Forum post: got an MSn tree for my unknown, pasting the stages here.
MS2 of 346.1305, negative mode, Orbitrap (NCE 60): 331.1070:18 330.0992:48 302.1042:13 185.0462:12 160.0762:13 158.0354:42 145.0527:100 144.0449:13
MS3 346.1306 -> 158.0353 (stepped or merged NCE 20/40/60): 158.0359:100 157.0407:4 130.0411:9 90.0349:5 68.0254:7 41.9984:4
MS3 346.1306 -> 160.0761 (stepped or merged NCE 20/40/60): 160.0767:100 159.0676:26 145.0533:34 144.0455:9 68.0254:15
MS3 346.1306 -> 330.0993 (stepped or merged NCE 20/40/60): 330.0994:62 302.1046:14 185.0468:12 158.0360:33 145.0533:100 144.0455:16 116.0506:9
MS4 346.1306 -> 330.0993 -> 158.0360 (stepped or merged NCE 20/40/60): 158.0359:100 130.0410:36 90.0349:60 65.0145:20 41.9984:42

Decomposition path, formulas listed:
C19H16N5O2- -(C9H6N4O)-> C10H10NO-
C19H16N5O2- -(CH4)-> C18H12N5O2-
Adduct: [M-H]-
Formula: C19H17N5O2
Smiles: CC1(C)C(=O)Nc2ccc(C(=O)Nc3ccc(-n4cnnc4)cc3)cc21
